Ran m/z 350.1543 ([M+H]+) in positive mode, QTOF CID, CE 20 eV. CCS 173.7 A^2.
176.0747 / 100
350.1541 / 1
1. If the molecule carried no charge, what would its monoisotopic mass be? 349.1460
2. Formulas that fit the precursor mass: C17H21ClFN5 (+0.2 ppm), C17H23N3O3S (+2.9 ppm), C14H22ClF2N5O (-3.1 ppm), C19H21F2NO3 (-5.5 ppm), C13H27Cl2F2N3O (-8.3 ppm); 60 CHNOPSFCl formulas within 10 ppm
3. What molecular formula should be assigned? C17H23N3O3S
4. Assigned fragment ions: 176.0747 C7H14NO2S+
5. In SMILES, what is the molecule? c1(CCc2ccccc2)noc(CN2CCS(=O)(=O)CCC2C)n1
